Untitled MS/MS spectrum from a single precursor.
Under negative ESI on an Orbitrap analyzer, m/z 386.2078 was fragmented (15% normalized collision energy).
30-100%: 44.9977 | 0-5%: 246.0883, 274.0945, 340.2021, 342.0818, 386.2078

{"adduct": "[M+HCOO]-", "fragments": "340.2021 C20H26N3O2-", "formula": "C20H27N3O2", "rdbe": "9", "smiles": "CC1(CNC(=O)N2CC(=O)NC3CCCCC32)Cc2ccccc2C1"}
